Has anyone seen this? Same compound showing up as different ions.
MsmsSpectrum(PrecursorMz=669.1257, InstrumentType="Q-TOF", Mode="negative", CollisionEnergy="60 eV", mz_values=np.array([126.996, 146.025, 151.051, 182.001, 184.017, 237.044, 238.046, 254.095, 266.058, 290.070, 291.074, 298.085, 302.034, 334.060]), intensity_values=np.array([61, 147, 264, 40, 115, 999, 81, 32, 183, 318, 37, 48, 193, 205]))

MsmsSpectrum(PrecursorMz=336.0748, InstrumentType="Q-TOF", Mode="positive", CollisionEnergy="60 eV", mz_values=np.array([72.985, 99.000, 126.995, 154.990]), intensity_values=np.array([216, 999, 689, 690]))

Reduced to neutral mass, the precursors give 335.0665 from 669.1257 as [2M-H]-, 335.0675 from 336.0748 as [M+H]+.
formula: C15H14ClN3O4
fragments: from the [M+H]+ precursor, 154.990 C7H4ClO2+, 126.995 C6H4ClO+, 99.000 C5H4Cl+
name: methyl 5-(2-chloro-5-hydroxybenzoyl)-1H,4H,5H,6H,7H-pyrazolo[4,3-c]pyridine-3-carboxylate
smiles: COC(=O)c1n[nH]c2c1CN(C(=O)c1cc(O)ccc1Cl)CC2
